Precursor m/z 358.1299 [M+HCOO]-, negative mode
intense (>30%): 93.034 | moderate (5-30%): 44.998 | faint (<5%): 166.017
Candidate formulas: C18H19NO4 (+0.9 ppm), C10H23N3O6S (+3.0 ppm), C19H15N5 (-3.3 ppm); 16 CHNOPSFCl formulas within 5 ppm
Which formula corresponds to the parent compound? C18H19NO4
Determine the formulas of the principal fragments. 93.034 C6H5O-, 44.998 CHO2-
Please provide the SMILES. O(CCC(=O)Nc1cccc(C(=O)OCC)c1)c1ccccc1
Identify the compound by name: ethyl 3-(3-phenoxypropanoylamino)benzoate
MS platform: Orbitrap ID-X
Which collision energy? 60% (normalized)
